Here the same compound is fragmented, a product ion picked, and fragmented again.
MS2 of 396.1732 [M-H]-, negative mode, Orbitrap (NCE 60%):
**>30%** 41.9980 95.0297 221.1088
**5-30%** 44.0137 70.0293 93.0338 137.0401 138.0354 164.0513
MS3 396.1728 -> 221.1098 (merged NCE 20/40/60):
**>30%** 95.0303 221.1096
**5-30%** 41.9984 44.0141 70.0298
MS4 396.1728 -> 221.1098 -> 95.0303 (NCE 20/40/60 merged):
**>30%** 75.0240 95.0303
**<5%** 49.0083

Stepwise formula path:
C22H23FN3O3- -(C10H9NO2)-> C12H14FN2O- -(C6H10N2O)-> C6H4F-
Elemental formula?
C22H24FN3O3
Compound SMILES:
C1(NC(=O)c2ccc(F)cc2)CCN(C(=O)C2NCCOc3ccccc32)CC1
